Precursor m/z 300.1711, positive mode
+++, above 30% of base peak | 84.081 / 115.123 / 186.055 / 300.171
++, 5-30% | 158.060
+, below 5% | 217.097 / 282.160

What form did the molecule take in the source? [M+H]+
Neutral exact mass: 299.1634
Formula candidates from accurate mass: C9H23ClFN7O (+0.5 ppm), C17H21N3O2 (+1.5 ppm), C9H25N5O4S (+3.7 ppm), C12H22ClN7 (+4.4 ppm), C12H27FNO4P (-7.9 ppm); 23 CHNOPSFCl formulas within 10 ppm
Give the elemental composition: C17H21N3O2
Ion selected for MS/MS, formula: C17H22N3O2+
Label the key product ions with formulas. 282.160 C17H20N3O+; 186.055 C11H8NO2+; 158.060 C10H8NO+; 115.123 C6H15N2+; 84.081 C5H10N+
Diagnostic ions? 84.081 = tetrahydropyridinium (piperidine type)
Give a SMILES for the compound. CNC1CCCN(C(=O)Cc2cc3ccccc3[nH]c2=O)C1
Give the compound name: 3-{2-[3-(methylamino)piperidin-1-yl]-2-oxoethyl}-1,2-dihydroquinolin-2-one
Which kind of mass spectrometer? Bruker timsTOF Pro 2
CE: 20 eV
CCS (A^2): 169.3
